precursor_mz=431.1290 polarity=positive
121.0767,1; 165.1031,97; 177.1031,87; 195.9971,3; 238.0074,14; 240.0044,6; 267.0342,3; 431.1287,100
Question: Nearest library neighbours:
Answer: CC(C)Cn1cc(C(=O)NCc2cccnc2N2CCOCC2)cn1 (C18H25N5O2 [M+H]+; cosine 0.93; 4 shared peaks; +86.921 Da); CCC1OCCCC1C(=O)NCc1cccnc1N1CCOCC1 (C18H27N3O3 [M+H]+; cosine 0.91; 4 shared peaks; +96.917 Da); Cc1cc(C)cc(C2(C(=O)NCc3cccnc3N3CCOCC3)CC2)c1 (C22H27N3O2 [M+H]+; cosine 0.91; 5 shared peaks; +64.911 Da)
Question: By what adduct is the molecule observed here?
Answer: [M+H]+
Question: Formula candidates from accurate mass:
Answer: C16H17F3N6O5 (+1.1 ppm), C21H20ClFN4O3 (+2.2 ppm), C23H21ClF2N2O2 (-9.9 ppm); 257 CHNOPSFCl formulas within 10 ppm
Question: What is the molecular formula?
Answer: C21H20ClFN4O3
Question: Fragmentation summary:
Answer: 238.0074 C11H6ClFNO2+
Question: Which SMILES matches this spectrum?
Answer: Cc1onc(-c2c(F)cccc2Cl)c1C(=O)NCc1cccnc1N1CCOCC1
Question: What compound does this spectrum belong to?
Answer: 3-(2-chloro-6-fluorophenyl)-5-methyl-N-{[2-(morpholin-4-yl)pyridin-3-yl]methyl}-1,2-oxazole-4-carboxamide
Question: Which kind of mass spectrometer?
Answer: Bruker timsTOF Pro 2
Question: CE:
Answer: 20 eV
Question: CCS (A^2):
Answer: 198.9
